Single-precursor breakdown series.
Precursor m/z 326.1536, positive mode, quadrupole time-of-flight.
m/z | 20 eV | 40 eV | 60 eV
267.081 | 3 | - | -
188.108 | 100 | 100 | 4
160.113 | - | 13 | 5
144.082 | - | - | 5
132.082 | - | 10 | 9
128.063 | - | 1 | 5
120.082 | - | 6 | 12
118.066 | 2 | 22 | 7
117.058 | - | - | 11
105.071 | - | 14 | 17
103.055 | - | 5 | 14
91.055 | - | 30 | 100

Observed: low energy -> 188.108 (C12H14NO+) base peak; high energy -> 91.055 (C7H7+) base peak.
Adduct: [M+H]+
Formula: C15H23N3O3S
Smiles: CCN(C)S(=O)(=O)NCc1ccc(CN2CCCC2=O)cc1
